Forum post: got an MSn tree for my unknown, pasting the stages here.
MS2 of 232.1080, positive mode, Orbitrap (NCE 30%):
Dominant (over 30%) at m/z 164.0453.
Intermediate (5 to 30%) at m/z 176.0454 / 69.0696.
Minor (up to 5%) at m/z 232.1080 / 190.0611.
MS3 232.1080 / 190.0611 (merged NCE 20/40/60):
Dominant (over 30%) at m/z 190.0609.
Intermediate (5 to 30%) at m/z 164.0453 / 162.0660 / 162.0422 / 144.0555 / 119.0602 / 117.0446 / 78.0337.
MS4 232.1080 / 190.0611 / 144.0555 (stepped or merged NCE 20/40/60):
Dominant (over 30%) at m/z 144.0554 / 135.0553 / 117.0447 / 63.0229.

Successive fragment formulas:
C12H14N3O2+, minus C3H6 gives C9H8N3O2+, minus CH2O2 gives C8H6N3+
adduct	[M+H]+
formula	C12H13N3O2
smiles	CC(C1CC1)n1ncc2cc(C(=O)O)cnc21
